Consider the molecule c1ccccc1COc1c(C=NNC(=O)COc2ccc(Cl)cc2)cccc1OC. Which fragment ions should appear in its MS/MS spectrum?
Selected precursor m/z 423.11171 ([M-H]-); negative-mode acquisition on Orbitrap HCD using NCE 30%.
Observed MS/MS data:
148.03956:100[C8H6NO2-] 184.01601:42[C8H7ClNO2-] 126.99487:22[C6H4ClO-] 126.01083:19 133.01613:6 274.05035:6 41.99799:3[CNO-] 147.05551:3[C8H7N2O-]
